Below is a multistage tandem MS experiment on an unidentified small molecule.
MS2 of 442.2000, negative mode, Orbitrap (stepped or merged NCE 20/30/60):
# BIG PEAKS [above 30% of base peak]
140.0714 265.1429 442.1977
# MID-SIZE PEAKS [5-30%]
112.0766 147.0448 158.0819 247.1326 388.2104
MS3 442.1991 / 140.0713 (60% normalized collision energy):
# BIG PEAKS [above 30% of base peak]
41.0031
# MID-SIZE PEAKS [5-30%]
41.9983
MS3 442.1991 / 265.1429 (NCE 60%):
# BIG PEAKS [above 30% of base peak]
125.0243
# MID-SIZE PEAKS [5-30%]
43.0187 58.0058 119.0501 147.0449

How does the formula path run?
C22H33ClNO6-, minus C15H23ClO4 gives C7H10NO2-
C22H33ClNO6-, minus C7H12ClNO2 gives C15H21O4-
Adduct: [M+Cl]-
Formula: C22H33NO6
Name: Berkedrimane B
Smiles: CC(=O)NC(C(=O)OC1CCC(C)(C)C2CC=C3C(=O)OCC3(O)C12C)C(C)C
Reported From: Penicillium solitum
